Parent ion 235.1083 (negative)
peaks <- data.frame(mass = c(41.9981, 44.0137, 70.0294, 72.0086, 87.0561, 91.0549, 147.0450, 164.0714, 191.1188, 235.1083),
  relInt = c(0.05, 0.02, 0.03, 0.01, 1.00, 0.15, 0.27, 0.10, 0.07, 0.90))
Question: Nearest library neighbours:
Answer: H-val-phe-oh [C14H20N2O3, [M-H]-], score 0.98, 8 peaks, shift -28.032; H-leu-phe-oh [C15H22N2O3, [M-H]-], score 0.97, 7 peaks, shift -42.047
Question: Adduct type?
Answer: [M-H]-
Question: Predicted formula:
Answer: C12H16N2O3
Question: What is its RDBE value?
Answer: 6
Question: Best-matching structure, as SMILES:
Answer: CC(N)C(=O)NC(Cc1ccccc1)C(=O)O
Question: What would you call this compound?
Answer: Ala-phe
Question: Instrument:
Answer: Orbitrap ID-X
Question: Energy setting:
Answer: stepped or merged NCE 20/30/60
